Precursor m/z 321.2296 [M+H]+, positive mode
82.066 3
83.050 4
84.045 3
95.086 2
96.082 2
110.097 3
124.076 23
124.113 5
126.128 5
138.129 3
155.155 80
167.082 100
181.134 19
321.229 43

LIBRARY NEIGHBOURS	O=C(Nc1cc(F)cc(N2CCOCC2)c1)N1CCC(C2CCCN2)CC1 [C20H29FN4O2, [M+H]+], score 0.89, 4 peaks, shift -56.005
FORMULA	C17H28N4O2
FRAGMENTS	181.134 C10H17N2O+, 167.082 C8H11N2O2+, 155.155 C9H19N2+, 126.128 C8H16N+, 124.113 C8H14N+, 124.076 C7H10NO+, 110.097 C7H12N+, 84.045 C4H6NO+
GROUPS	tertiary amine; urea; piperidine; pyrrolidine
SMILES	Cc1nc(CCNC(=O)N2CCC3(CCCN(C)C3)C2)c(C)o1
NAME	N-[2-(2,5-dimethyl-1,3-oxazol-4-yl)ethyl]-7-methyl-2,7-diazaspiro[4.5]decane-2-carboxamide
INSTRUMENT	Bruker timsTOF Pro 2
COLLISION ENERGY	20/40/60 eV combined
CCS	182.2
